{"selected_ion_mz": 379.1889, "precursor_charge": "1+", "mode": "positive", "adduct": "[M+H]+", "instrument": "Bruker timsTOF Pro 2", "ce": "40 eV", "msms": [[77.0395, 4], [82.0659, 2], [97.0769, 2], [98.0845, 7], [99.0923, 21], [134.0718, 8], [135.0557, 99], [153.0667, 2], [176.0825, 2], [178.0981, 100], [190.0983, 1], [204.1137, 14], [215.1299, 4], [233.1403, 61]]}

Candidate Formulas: C11H24FN10O2P (+2.9 ppm), C20H22N6O2 (+3.2 ppm), C17H32ClN2O3P (-6.0 ppm), C14H27FN6O3S (-8.8 ppm), C12H29ClF2N6OS (+9.5 ppm); 80 CHNOPSFCl formulas within 10 ppm
Formula: C20H22N6O2
Smiles: O=C(c1cc(C2CC2)[nH]n1)N1CCN(Cc2nc(-c3ccccc3)no2)CC1
